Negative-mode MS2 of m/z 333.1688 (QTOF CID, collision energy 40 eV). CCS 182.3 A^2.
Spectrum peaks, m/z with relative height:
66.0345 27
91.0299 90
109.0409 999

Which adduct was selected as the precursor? [M-H]-. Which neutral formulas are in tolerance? C17H25F3O3 (+1.5 ppm), C15H22N6O3 (+2.2 ppm), C9H24F2N6O5 (-4.6 ppm), C19H26O5 (-5.8 ppm); 35 CHNOPSFCl formulas within 10 ppm. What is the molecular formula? C15H22N6O3. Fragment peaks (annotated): 109.0409 C5H5N2O-; 91.0299 C5H3N2-. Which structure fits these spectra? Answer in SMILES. COC1CC(c2nc(C)no2)N(C(=O)Nc2ccnn2C(C)C)C1.
